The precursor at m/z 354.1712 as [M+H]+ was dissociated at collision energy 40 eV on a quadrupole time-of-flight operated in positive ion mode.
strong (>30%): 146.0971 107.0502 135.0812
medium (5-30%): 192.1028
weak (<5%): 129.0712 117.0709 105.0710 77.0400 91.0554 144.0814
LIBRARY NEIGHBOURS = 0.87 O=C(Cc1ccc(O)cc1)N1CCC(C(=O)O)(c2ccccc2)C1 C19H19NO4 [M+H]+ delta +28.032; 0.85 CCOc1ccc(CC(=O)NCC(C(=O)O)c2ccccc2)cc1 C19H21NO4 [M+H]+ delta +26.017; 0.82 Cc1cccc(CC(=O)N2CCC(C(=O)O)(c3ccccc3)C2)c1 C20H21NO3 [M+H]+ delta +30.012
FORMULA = C21H23NO4
GROUPS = carboxylic acid; amide; benzene ring; pyrrolidine
NAME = 1-[2-(4-ethoxyphenyl)acetyl]-3-phenylpyrrolidine-3-carboxylic acid
SMILES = CCOc1ccc(CC(=O)N2CCC(C(=O)O)(c3ccccc3)C2)cc1
